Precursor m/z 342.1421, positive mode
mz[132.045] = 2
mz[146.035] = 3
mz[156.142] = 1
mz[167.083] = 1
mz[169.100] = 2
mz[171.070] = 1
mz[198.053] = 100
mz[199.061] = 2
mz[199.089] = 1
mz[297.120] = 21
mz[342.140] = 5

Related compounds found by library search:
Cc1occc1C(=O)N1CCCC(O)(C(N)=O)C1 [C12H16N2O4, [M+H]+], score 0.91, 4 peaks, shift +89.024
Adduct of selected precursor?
[M+Na]+
What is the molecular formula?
C16H21N3O4
Exercise: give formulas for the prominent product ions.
297.120 C15H18N2NaO3+, 198.053 C10H9NNaO2+
What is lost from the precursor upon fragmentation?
CH3NO (formamide (or NH3 + CO)) to 297.120
Which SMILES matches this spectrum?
NC(=O)C1(O)CCCN(C(=O)c2cc3c([nH]c2=O)CCCC3)C1
MS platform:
Bruker timsTOF Pro 2
CE:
40 eV
CCS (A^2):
178.3
